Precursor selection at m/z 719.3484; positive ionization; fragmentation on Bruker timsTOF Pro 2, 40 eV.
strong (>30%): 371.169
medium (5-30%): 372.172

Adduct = [2M+Na]+
Neutral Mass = 348.1798
Precursor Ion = C34H48N8NaO8+
Fragments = 371.169 C17H24N4NaO4+
Formula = C17H24N4O4
Rdbe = 8
Groups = amide; lactam
Smiles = CNC(=O)C1CC(=O)N(C2CN(C(=O)c3nc(C(C)C)oc3C)C2)C1
Name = N-methyl-1-{1-[5-methyl-2-(propan-2-yl)-1,3-oxazole-4-carbonyl]azetidin-3-yl}-5-oxopyrrolidine-3-carboxamide
